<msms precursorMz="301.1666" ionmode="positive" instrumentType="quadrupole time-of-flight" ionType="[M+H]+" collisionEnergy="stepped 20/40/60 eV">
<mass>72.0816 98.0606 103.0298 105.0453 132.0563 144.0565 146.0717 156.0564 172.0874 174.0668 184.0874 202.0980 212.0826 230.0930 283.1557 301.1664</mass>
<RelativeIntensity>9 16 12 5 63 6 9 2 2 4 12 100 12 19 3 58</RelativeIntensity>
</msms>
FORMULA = C16H20N4O2
SMILES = N#Cc1ccnc(N2CCCC(O)(C(=O)N3CCCC3)C2)c1
